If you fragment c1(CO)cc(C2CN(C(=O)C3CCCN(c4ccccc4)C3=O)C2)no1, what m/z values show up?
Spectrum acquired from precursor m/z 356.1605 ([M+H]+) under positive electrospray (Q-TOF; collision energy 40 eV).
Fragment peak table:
W, below 5%: 95.061, 104.051, 134.061 | M, 5-30%: 81.034, 83.049, 106.066, 126.056, 132.082, 155.082, 174.092 | S, above 30% of base peak: 146.097, 202.087
